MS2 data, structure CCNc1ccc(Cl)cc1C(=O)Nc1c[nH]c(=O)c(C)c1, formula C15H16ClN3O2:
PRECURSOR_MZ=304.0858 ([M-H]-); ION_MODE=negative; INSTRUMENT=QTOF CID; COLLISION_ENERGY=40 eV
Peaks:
- +++ (above 30% of base peak): 149.0357 [C7H5N2O2-]
- ++ (5-30%): 121.0397 [C6H5N2O-] 126.0111 [C6H5ClN-]
- + (below 5%): 152.0276 [C8H7ClN-] 154.0439 [C8H9ClN-] 239.0705 [C13H9N3O2-] 304.0859 [C15H15ClN3O2-]
